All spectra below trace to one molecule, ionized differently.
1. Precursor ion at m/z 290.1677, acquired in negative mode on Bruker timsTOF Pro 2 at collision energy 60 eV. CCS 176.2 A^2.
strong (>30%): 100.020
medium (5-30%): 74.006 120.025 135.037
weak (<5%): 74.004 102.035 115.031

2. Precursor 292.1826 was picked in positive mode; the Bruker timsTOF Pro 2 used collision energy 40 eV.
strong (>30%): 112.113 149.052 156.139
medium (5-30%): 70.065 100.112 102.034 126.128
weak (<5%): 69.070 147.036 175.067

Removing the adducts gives 291.1750 from 290.1677 as [M-H]-, 291.1753 from 292.1826 as [M+H]+.
Which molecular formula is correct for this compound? C16H22FN3O. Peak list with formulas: from the [M+H]+ precursor, 156.139 C9H18NO+; 149.052 C8H6FN2+; 126.128 C8H16N+; 112.113 C7H14N+; 70.065 C4H8N+. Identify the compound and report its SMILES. CC1CCN(CC(O)CNc2ccc(C#N)cc2F)CC1.
